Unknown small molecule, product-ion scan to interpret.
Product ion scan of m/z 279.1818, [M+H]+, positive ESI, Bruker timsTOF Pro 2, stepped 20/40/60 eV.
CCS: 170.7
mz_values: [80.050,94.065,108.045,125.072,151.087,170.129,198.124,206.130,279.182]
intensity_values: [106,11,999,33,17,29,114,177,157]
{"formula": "C14H22N4O2", "smiles": "CN(C)C(=O)CN1CCN(C(=O)c2cccn2C)CC1"}
